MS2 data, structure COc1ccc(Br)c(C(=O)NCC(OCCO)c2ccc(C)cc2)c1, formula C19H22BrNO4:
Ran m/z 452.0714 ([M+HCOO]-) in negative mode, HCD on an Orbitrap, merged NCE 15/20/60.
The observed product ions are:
# ABUNDANT
44.9977	406.0659 [C19H21BrNO4-]
# LESS ABUNDANT
41.9980 [CNO-]	78.9183 [Br-]	227.9658 [C8H7BrNO2-]
